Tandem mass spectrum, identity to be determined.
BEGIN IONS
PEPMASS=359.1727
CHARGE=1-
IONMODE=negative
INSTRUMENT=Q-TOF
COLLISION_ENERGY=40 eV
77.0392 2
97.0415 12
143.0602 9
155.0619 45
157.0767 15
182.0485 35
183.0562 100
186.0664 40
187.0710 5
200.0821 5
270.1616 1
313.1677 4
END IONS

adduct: [M+HCOO]-
neutral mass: 314.1743
formula: C17H22N4O2
rdbe: 9
groups: amide; benzene ring; pyrazole
smiles: CCC(C)(C)NC(=O)Cn1cc(C(N)=O)c(-c2ccccc2)n1
